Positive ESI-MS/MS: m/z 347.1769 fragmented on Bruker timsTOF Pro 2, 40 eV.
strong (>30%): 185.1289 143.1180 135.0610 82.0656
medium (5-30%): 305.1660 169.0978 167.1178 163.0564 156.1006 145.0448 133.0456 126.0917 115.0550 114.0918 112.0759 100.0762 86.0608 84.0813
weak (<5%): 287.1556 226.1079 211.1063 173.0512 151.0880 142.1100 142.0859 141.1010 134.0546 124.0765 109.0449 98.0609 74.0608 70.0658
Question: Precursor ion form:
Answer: [M+H]+
Question: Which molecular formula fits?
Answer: C19H23FN2O3
Question: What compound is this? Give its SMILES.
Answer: CC(=O)N1CCOC2CCN(C(=O)CC=Cc3ccccc3F)CC21
